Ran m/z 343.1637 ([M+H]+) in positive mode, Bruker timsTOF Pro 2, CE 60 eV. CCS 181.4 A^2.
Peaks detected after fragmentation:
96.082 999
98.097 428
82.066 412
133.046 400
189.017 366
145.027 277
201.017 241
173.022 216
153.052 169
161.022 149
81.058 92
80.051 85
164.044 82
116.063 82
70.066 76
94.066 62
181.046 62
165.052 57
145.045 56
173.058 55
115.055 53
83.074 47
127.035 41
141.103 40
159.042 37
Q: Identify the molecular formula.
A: C17H21F3N2O2
Q: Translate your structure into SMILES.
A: c1(OCC=C)ccc(C(F)(F)F)cc1C(=O)NC1CCN(C)CC1
